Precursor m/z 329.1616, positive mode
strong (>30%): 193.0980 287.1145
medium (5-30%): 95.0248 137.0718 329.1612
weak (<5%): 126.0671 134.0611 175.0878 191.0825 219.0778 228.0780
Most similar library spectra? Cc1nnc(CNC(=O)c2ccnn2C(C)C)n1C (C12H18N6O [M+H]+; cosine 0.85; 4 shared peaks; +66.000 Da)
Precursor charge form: [M+H]+
Mass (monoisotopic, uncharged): 328.1535
What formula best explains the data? C17H20N4O3
Q: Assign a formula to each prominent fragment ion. 287.1145 C14H15N4O3+, 193.0980 C10H13N2O2+, 137.0718 C7H9N2O+, 134.0611 C8H8NO+, 95.0248 C4H3N2O+
Best-matching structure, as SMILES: CNC(=O)C1CN(C(=O)c2ccnn2C(C)C)c2ccccc2O1
MS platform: Bruker timsTOF Pro 2
Which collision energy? 20 eV
CCS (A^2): 172.4
